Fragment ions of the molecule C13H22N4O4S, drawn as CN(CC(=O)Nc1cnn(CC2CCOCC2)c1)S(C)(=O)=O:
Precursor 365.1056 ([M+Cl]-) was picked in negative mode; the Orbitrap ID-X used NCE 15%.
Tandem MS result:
{"peaks": [[329.129, 999], [365.106, 224], [161.024, 105], [155.985, 68]]}
